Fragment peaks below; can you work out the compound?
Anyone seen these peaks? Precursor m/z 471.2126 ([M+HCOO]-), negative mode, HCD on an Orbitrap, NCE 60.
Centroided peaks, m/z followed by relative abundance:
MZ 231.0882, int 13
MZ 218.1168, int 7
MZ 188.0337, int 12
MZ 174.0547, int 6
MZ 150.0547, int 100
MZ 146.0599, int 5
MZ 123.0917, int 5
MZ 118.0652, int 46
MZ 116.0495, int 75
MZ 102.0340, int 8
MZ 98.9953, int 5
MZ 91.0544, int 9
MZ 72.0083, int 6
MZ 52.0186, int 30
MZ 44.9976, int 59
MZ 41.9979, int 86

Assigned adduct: [M+HCOO]-. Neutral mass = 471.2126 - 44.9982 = 426.2144 Da.
Mass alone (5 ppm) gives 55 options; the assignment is C24H30N2O5, error -2.5 ppm, RDBE 11.
Can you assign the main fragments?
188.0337 C10H6NO3-, loss of C15H25NO4
150.0547 C8H8NO2-, loss of C17H23NO5
118.0652 C8H8N-, loss of C17H23NO7
116.0495 C8H6N-, loss of C17H25NO7
52.0186 C3H2N-, loss of C22H29NO7
44.9976 CHO2-, loss of C24H30N2O5
41.9979 CNO-, loss of C24H31NO6; cyanate
Candidate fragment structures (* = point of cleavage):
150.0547 *NC(=O)c1ccc(OC)cc1
118.0652 *NC(*)Cc1ccccc1
116.0495 *NC(*)Cc1ccccc1
All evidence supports C24H30N2O5 with the connectivity COC(=O)C(Cc1ccccc1)NC(=O)C(CC(C)C)NC(=O)c1ccc(OC)cc1.
Be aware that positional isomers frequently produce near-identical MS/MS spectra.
